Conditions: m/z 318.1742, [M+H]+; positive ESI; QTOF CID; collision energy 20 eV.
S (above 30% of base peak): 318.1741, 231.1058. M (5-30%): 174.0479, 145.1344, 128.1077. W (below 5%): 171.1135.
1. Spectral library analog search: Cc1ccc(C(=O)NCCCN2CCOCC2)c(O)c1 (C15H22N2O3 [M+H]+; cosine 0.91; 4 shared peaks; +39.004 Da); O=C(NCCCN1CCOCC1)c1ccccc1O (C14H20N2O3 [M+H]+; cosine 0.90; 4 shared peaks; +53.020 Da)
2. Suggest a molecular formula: C13H21F2N5O2
3. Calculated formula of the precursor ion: C13H22F2N5O2+
4. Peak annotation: 231.1058 C9H13F2N4O+, 145.1344 C7H17N2O+, 128.1077 C7H14NO+
5. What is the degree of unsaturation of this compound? 5
6. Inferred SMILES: CC(CNC(=O)Nc1ccn(CC(F)F)n1)N1CCOCC1
